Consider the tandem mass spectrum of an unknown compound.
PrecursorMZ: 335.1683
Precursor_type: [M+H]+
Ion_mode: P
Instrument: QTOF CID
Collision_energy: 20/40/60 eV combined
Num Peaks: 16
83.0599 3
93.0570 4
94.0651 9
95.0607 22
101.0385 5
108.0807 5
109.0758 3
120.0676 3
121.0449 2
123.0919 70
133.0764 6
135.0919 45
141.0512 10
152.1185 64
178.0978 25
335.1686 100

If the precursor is [M+H]+, then M = 335.1683 - 1.0073 = 334.1610 Da.
Against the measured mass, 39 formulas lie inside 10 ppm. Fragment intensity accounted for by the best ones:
C12H18N10O2 -1.2 ppm, 99%
C17H20F2N4O +1.5 ppm, 100%
C10H17F3N10 +6.1 ppm, 100%
The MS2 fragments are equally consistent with C17H20F2N4O and with C10H17F3N10; C17H20F2N4O is the formula (+1.5 ppm, RDBE 9).
The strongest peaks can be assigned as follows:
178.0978 C9H12N3O+, loss of C8H9F2N
152.1185 C8H14N3+, loss of C9H7F2NO
135.0919 C8H11N2+, loss of C9H10F2N2O
123.0919 C7H11N2+, loss of C10H10F2N2O
95.0607 C5H7N2+, loss of C12H14F2N2O
Assign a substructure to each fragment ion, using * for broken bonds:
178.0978 *C(=O)N1CCC(c2cnn(C)c2)C1
152.1185 *N1CCC(c2cnn(C)c2)C1
135.0919 *CCC(C*)c1cnn(C)c1
95.0607 *C(*)c1cnn(C)c1
Verdict: Cn1cc(C2CCN(C(=O)NCCc3ccc(F)c(F)c3)C2)cn1 (formula C17H20F2N4O).
